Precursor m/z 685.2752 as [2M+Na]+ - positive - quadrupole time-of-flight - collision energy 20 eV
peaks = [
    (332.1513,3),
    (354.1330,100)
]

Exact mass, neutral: 331.1433. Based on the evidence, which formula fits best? C19H17N5O. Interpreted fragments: 354.1330 C19H17N5NaO+.
